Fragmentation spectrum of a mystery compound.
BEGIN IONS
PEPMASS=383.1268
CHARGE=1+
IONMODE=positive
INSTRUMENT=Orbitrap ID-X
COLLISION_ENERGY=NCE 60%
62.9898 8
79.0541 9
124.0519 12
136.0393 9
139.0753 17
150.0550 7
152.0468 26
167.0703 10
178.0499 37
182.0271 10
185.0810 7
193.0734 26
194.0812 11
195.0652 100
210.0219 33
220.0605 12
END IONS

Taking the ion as [M+H]+, the neutral mass is 383.1268 - 1.0073 = 382.1195 Da.
Entry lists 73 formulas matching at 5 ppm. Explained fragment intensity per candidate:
C17H22N2O6S -0.9 ppm, 100%
C15H16F2N6O4 -1.5 ppm, 98%
C11H23N6O5PS +1.8 ppm, 96%
m/z 62.9898 is explained by C17H22N2O6S as CH3OS+; no subformula of C15H16F2N6O4 matches it.
Since C17H22N2O6S explains more fragment intensity than any rival, it was chosen (-0.9 ppm, RDBE 8).
Given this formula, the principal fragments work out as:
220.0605 C11H10NO4+, loss of C6H13NO2S
167.0703 C9H11O3+, loss of C8H12N2O3S
152.0468 C8H8O3+, loss of C9H15N2O3S
139.0753 C8H11O2+, loss of C9H12N2O4S
124.0519 C7H8O2+, loss of C10H15N2O4S
Candidate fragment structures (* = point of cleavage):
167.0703 *c1cc(OC)c(OC)c(OC)c1
Answer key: butyl {[5-(3,4,5-trimethoxyphenyl)-1,3,4-oxadiazol-2-yl]sulfanyl}acetate (C17H22N2O6S); SMILES CCCCOC(=O)CSc1nnc(-c2cc(OC)c(OC)c(OC)c2)o1
